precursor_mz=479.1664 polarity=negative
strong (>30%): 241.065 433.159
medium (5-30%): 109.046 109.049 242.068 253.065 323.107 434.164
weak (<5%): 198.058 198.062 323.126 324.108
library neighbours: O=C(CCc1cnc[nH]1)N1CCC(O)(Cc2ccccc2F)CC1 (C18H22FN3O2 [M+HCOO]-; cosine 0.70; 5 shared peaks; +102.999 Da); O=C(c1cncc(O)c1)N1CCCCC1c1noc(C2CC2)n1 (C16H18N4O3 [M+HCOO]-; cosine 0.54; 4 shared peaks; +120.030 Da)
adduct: [M+HCOO]-
candidate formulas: C22H25ClF2N4O (-0.7 ppm), C22H27FN2O4S (+1.5 ppm), C25H21F3N4 (-8.4 ppm), C22H30F4S2 (-9.9 ppm); 191 CHNOPSFCl formulas within 10 ppm
formula: C22H27FN2O4S
neutral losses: CH2O2 (formic acid from the adduct) to 433.159
smiles: CC(C)NS(=O)(=O)c1cccc(C(=O)N2CCC(O)(Cc3ccccc3F)CC2)c1
name: 3-{4-[(2-fluorophenyl)methyl]-4-hydroxypiperidine-1-carbonyl}-N-(propan-2-yl)benzene-1-sulfonamide
instrument: Bruker timsTOF Pro 2
collision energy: 20/40/60 eV combined
ccs: 208.8
